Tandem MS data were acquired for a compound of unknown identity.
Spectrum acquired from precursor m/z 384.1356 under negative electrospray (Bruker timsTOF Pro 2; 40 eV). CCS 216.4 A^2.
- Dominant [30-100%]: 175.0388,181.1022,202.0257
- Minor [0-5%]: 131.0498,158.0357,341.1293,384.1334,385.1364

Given [M-H]-, one obtains M = 384.1356 + 1.0073 = 385.1429 Da.
How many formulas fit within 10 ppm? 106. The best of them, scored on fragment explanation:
C15H21ClFN7O2 -0.1 ppm, 99%
C23H19N3O3 +0.6 ppm, 99%
C13H17F2N9O3 +1.6 ppm, 99%
C15H23N5O5S +2.3 ppm, 99%
Tied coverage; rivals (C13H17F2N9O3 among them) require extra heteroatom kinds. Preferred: C23H19N3O3, +0.6 ppm, RDBE 16.
Going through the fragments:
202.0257 C9H4N3O3-, loss of C14H14
181.1022 C14H13-, loss of C9H5N3O3
This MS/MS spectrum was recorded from CC(C(=O)Nc1cccc(-c2noc(=O)[nH]2)c1)(c1ccccc1)c1ccccc1, which has the formula C23H19N3O3.
